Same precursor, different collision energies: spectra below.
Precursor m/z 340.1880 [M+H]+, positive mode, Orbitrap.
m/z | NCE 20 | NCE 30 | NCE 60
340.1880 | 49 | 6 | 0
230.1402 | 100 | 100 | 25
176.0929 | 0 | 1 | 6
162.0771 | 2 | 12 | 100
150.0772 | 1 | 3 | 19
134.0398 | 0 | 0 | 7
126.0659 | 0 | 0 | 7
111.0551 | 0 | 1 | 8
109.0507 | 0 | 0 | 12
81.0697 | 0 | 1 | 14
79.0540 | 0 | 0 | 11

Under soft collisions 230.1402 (C12H16N5+) leads; under hard collisions 162.0771 (C7H8N5+) leads.
- Which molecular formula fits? C17H21N7O
- Output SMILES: Cc1cc(OCC2CCN(c3cc(C)nc4ncnn34)CC2)ncn1
